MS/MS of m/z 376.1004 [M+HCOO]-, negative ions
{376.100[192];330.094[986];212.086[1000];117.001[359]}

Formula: C13H21N3O3S2
Fragments: 330.094 C13H20N3O3S2-; 212.086 C9H14N3OS-; 117.001 C4H5O2S-
Smiles: CC(C)c1nc(CCNC(=O)NC2CCS(=O)(=O)C2)cs1
Instrument: Bruker timsTOF Pro 2
Collision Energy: 20 eV
Ccs: 189.8
